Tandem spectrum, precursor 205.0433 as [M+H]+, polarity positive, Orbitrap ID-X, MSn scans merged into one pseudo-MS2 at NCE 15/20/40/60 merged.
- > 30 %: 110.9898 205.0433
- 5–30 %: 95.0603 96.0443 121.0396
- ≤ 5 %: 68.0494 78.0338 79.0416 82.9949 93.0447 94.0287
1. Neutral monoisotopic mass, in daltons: 204.0357
2. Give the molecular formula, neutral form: C10H8N2OS
3. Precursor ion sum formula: C10H9N2OS+
4. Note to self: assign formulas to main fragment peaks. 121.0396 C6H5N2O+; 110.9898 C5H3OS+; 95.0603 C5H7N2+
5. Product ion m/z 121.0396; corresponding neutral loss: C4H4S
6. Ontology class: Organoheterocyclic compounds > Thiophenes > Thiophene carboxylic acids and derivatives
7. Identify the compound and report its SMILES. C(=O)(Nc1cccnc1)c1cccs1
